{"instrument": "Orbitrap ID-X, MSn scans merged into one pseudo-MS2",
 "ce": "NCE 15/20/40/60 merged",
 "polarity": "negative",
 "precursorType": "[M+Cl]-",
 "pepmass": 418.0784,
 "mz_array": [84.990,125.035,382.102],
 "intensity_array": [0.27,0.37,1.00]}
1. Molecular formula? C17H16F3N3O4
2. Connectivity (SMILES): COC(=O)c1cnn(CC(=O)NC2(c3ccc(OC(F)(F)F)cc3)CC2)c1
